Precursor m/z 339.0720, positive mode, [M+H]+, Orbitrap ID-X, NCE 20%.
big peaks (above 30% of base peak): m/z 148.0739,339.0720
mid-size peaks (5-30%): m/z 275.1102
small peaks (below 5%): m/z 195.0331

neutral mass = 338.0649
formula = C14H12F2N4O2S
smiles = Cc1cc2ncc(NS(=O)(=O)Cc3cc(F)ccc3F)cn2n1
